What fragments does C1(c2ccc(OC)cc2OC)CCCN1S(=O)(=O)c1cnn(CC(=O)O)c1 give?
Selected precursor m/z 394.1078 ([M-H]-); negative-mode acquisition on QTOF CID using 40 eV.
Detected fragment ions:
m/z=64.970; ab=4; ann=HO2S-
m/z=79.029; ab=4; ann=C4H3N2-
m/z=81.045; ab=63; ann=C4H5N2-
m/z=107.050; ab=3; ann=C7H7O-
m/z=117.996; ab=30; ann=C3H4NO2S-
m/z=129.984; ab=5; ann=C3H2N2O2S-
m/z=142.992; ab=62; ann=C4H3N2O2S-
m/z=145.007; ab=100; ann=C4H5N2O2S-
m/z=158.003; ab=18; ann=C4H4N3O2S-
m/z=276.057; ab=4
m/z=302.060; ab=6; ann=C14H12N3O3S-
m/z=350.119; ab=4; ann=C16H20N3O4S-
Ion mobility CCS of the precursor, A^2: 192.3
